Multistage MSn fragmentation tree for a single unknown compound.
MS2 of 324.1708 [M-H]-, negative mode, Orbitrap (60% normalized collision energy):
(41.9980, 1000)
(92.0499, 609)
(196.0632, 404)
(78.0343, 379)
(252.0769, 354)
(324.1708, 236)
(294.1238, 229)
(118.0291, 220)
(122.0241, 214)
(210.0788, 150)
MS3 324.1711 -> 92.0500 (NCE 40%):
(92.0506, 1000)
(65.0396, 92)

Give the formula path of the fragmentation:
C19H22N3O2- -(C13H16N2O2)-> C6H6N-
{"formula": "C19H23N3O2", "smiles": "CCCN(CCC)C(=O)c1ccc(NC(=O)c2ccncc2)cc1"}
